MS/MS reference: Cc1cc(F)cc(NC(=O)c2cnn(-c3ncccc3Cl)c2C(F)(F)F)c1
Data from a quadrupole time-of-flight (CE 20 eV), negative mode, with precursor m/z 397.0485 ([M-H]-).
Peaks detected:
tall (above 30% of base peak) at m/z 271.9842 [C10H2ClF3N3O-]	397.0473 [C17H10ClF4N4O-].
medium (5-30%) at m/z 210.0287 [C9H3F3N3-]	246.0052 [C9H4ClF3N3-].
short (below 5%) at m/z 124.0563 [C7H7FN-]	127.0076	205.9923 [C9H2ClFN3-]	235.0454.
